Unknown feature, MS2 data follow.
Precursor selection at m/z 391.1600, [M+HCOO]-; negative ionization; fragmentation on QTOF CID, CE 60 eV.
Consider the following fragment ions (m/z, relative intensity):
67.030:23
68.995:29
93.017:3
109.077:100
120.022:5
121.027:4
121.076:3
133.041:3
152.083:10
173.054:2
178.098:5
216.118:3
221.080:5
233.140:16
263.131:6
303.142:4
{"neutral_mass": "346.1617", "precursor_ion": "C16H22F3N4O4-", "fragments": "109.077 C6H9N2-; 68.995 CF3-; 67.030 C3H3N2-", "formula": "C15H21F3N4O2", "rdbe": "6", "groups": "amide, piperidine, pyrazole, trifluoromethyl", "smiles": "CC(=O)N1CC(NC(=O)c2cnn(C(C)C)c2)CCC1C(F)(F)F"}
